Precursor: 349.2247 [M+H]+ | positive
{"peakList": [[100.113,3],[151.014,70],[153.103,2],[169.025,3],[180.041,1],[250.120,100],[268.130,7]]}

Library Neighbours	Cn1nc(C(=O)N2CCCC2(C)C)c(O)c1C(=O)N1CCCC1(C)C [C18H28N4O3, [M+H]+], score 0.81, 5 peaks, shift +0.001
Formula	C18H28N4O3
Smiles	n1c(C(=O)N2CCC(C)(C)C2)c(O)c(C(=O)N2CCC(C)(C)C2)n1C
Name	3,5-bis(3,3-dimethylpyrrolidine-1-carbonyl)-1-methyl-1H-pyrazol-4-ol
Instrument	Bruker timsTOF Pro 2
Collision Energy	40 eV
Ccs	190.4
